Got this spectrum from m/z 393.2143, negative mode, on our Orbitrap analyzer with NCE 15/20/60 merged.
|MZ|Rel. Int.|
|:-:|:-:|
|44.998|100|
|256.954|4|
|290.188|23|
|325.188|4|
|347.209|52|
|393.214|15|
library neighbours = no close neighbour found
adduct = [M+HCOO]-
formula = C18H28N4O3
fragments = 347.209 C18H27N4O3-, 290.188 C16H24N3O2-
smiles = CNC(=O)NCC(=O)NCC1CCN(CC(O)c2ccccc2)CC1
